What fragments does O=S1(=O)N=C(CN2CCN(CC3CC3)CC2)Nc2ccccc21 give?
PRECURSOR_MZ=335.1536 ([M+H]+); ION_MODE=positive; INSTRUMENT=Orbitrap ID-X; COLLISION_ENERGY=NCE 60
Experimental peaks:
42.034|5 "C2H4N+"
44.049|7 "C2H6N+"
55.054|30 "C4H7+"
56.049|27 "C3H6N+"
58.065|4 "C3H8N+"
68.049|2 "C4H6N+"
70.065|72 "C4H8N+"
81.070|3 "C6H9+"
82.065|6 "C5H8N+"
83.060|3 "C4H7N2+"
84.068|6 "C4H8N2+"
96.081|2 "C6H10N+"
97.076|9 "C5H9N2+"
98.084|8 "C5H10N2+"
99.091|100 "C5H11N2+"
110.096|21 "C7H12N+"
111.092|5 "C6H11N2+"
124.099|7 "C7H12N2+"
153.139|28 "C9H17N2+"
